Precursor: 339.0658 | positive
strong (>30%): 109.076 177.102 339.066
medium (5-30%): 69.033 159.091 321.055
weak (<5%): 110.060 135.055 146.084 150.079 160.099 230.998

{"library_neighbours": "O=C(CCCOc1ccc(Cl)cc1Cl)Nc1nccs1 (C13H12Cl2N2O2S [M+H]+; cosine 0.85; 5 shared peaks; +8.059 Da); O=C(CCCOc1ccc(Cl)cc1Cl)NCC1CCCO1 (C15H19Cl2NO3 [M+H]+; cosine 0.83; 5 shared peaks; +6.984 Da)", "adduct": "[M+H]+", "formula": "C16H16Cl2N2O2", "fragments": "321.055 C16H15Cl2N2O+; 177.102 C10H13N2O+; 160.099 C10H12N2+; 159.091 C10H11N2+; 150.079 C8H10N2O+; 135.055 C7H7N2O+; 109.076 C6H9N2+; 69.033 C4H5O+", "name": "4-(2,4-dichlorophenoxy)-N-(5-methylpyridin-2-yl)butanamide", "smiles": "Cc1ccc(NC(=O)CCCOc2ccc(Cl)cc2Cl)nc1", "instrument": "Orbitrap ID-X", "collision_energy": "30% (normalized)"}
